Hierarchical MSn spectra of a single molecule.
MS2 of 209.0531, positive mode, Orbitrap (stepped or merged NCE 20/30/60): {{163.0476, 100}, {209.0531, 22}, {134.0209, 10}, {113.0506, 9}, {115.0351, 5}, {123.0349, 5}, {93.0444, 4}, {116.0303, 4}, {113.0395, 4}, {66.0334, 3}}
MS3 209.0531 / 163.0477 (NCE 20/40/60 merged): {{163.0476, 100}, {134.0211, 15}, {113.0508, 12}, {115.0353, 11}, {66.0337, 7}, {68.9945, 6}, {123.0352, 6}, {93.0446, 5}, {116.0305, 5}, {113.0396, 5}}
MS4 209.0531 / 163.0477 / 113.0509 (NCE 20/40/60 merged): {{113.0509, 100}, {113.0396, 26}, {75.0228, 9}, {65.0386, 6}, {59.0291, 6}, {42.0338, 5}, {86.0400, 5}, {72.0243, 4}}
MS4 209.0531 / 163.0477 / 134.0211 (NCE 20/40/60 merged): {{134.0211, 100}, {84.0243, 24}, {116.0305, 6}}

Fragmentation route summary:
C7H8F3N2O2+, minus CH2O2 gives C6H6F3N2+, minus CF2 gives C5H6FN2+
C7H8F3N2O2+, minus CH2O2 gives C6H6F3N2+, minus CH3N gives C5H3F3N+
Which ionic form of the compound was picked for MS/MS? [M+H]+. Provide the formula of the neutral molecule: C7H7F3N2O2. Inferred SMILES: FC(F)(F)c1cc(C)n(CC(=O)O)n1.
